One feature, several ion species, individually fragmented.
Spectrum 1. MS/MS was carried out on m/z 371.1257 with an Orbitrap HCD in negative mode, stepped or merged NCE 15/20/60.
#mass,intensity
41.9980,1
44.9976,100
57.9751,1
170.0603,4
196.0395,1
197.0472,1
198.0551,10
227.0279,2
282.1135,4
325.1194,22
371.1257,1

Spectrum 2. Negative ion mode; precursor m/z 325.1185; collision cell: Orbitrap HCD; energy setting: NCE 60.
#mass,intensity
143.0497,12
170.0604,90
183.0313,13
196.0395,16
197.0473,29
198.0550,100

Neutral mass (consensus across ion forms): 326.1275 from 371.1257 as [M+HCOO]-, 326.1258 from 325.1185 as [M-H]-
Candidate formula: C18H18N2O4
Formula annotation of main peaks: from the [M-H]- precursor, 198.0550 C12H8NO2-; 197.0473 C12H7NO2-; 196.0395 C12H6NO2-; 183.0313 C11H5NO2-; 170.0604 C11H8NO-
What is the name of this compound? 1-METHYL-4-OXO-N-[(OXOLAN-2-YL)METHYL]-1H,4H-CHROMENO[4,3-B]PYRROLE-2-CARBOXAMIDE
Predicted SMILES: Cn1c(C(=O)NCC2CCCO2)cc2c(=O)oc3ccccc3c21
